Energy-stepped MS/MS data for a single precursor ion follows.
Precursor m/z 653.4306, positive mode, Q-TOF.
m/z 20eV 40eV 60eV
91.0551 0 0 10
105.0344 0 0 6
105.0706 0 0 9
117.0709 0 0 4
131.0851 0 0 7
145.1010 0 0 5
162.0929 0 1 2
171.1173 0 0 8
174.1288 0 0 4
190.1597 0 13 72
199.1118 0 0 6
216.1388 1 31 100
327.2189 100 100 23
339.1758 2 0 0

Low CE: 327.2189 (C19H27N4O+) most intense. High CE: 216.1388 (C14H18NO+) most intense.
ADDUCT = [2M+H]+
FORMULA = C19H26N4O
SMILES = CC1(c2ccccc2)CCCN(C(=O)NCCc2cn[nH]c2)CC1
